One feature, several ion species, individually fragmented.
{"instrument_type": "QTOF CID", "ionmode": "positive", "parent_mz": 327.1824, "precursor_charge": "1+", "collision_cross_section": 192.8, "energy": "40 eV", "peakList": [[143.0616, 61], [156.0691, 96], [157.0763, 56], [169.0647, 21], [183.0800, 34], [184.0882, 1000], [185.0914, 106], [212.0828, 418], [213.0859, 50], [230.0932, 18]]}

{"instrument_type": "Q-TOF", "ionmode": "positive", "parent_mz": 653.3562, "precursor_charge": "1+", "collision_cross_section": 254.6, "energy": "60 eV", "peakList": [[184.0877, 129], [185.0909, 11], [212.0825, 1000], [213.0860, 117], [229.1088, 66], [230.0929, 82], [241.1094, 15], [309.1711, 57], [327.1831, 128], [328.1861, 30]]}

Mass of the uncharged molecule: 326.1751 from 327.1824 as [M+H]+, 326.1745 from 653.3562 as [2M+H]+.
Q: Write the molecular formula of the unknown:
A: C18H22N4O2
Q: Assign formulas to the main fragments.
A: from the [M+H]+ precursor, 212.0828 C12H10N3O+, 184.0882 C11H10N3+, 157.0763 C10H9N2+, 156.0691 C10H8N2+, 143.0616 C9H7N2+
Q: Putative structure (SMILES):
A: Cc1ccc(Nc2cccc(C(=O)NCC(O)C3CCC3)c2)nn1
